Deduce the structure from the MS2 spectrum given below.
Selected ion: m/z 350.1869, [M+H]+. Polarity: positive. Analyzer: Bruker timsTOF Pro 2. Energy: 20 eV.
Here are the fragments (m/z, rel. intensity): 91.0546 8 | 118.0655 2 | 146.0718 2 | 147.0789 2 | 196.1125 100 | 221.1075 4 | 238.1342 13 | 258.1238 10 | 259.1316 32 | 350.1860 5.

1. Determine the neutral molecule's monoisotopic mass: 349.1790
2. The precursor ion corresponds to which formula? C21H24N3O2+
3. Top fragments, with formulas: 259.1316 C14H17N3O2+, 238.1342 C15H16N3+, 196.1125 C14H14N+
4. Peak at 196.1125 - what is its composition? C14H14N+
5. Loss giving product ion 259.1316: C7H7
6. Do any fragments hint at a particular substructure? 91.0546 = benzyl/tropylium
7. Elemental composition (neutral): C21H23N3O2
8. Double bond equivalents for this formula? 12
9. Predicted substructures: aniline nitrogen, benzene ring
10. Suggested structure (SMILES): C1(c2nc(CNc3ccccc3Cc3ccccc3)no2)CCOCC1
